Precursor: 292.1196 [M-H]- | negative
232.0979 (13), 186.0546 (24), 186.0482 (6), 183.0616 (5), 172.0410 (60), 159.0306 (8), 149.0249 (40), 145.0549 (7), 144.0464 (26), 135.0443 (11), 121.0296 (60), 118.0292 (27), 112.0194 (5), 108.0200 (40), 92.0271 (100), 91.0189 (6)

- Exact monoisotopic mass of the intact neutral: 293.1263
- Elemental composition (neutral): C15H19NO5
- Assign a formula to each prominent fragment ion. 232.0979 C13H14NO3-, 186.0546 C11H8NO2-, 172.0410 C10H6NO2-, 149.0249 C8H5O3-, 144.0464 C9H6NO-, 121.0296 C7H5O2-, 118.0292 C7H4NO-, 92.0271 C6H4O-
- Top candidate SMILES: COc1ccc(C(=O)NC2(C(=O)O)CCCC2)c(OC)c1
- Give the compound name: 1-(2,4-dimethoxybenzamido)cyclopentane-1-carboxylic acid
- Instrument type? Bruker timsTOF Pro 2
- CE: 60 eV
- Collision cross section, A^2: 174.1
